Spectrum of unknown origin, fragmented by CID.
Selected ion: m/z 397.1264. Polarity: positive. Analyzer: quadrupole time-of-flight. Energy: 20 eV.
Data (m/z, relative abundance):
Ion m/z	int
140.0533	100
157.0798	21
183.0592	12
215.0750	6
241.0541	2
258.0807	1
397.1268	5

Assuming [M+H]+, what neutral mass results? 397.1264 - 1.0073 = 396.1191 Da.
Elemental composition C18H22ClFN4OS (+1.1 ppm, RDBE 9), picked from 175 formulas within 10 ppm.
Taking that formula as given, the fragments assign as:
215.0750 C10H13ClFN2+, loss of C8H10N2OS
183.0592 C8H11N2OS+, loss of C10H12ClFN2
157.0798 C7H13N2S+, loss of C11H10ClFN2O
140.0533 C7H10NS+, loss of C11H13ClFN3O
Substructures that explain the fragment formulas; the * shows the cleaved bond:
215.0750 *NC1CCN(c2ccc(Cl)c(F)c2)C1
183.0592 *C(=O)NC(C)(C)c1ncc(C)s1
157.0798 *NC(C)(C)c1ncc(C)s1
140.0533 *C(C)(C)c1ncc(C)s1
What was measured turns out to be Cc1cnc(C(C)(C)NC(=O)NC2CCN(c3ccc(Cl)c(F)c3)C2)s1, i.e. C18H22ClFN4OS.
